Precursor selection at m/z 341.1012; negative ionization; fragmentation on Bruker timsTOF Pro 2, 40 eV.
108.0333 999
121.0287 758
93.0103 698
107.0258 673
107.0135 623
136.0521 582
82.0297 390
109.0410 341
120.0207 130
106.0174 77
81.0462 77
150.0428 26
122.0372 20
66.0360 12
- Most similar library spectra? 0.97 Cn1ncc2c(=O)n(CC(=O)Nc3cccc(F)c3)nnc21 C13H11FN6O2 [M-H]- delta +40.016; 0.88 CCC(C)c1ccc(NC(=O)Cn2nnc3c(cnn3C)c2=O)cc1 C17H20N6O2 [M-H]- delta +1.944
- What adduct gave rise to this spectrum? [M-H]-
- Formula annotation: C15H14N6O4
- Top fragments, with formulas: 121.0287 C7H5O2-; 108.0333 C3H2N5-; 106.0174 C3N5-
- Connectivity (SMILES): COC(=O)c1ccc(NC(=O)Cn2nnc3c(cnn3C)c2=O)cc1
